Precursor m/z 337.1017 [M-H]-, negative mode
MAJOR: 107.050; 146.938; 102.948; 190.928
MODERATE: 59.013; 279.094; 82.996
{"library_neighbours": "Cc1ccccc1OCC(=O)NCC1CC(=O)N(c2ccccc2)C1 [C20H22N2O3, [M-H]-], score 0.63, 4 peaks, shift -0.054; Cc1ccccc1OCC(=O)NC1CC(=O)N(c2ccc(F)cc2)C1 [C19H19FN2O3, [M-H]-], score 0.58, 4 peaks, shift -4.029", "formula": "C19H18N2O2S", "fragments": "107.050 C7H7O-, 82.996 C4H3S-, 59.013 C2H3O2-", "smiles": "Cc1ccccc1OCC(=O)NCc1cncc(-c2ccsc2)c1", "instrument": "Orbitrap ID-X", "collision_energy": "merged NCE 20/30/60"}
